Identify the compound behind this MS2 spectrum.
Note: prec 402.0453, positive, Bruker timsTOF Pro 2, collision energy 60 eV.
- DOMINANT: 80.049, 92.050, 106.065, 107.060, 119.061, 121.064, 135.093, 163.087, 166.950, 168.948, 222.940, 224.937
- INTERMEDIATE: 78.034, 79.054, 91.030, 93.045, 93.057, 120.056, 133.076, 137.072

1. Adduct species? [M+H]+
2. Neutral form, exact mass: 401.0375
3. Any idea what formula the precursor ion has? C18H17BrN3O3+
4. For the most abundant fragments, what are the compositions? 222.940 C9H4BrO2+; 166.950 C7H4Br+; 163.087 C9H11N2O+; 135.093 C8H11N2+; 133.076 C8H9N2+; 119.061 C7H7N2+; 107.060 C6H7N2+; 80.049 C5H6N+
5. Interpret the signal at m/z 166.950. C7H4Br+
6. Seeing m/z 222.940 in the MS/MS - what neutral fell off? C9H13N3O
7. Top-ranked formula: C18H16BrN3O3
8. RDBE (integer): 12
9. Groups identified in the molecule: amide, aniline nitrogen, benzene ring, pyridine, morpholine, furan, aryl bromide
10. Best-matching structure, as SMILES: O=C(Nc1ccc(N2CCOCC2)cn1)c1cc2cccc(Br)c2o1
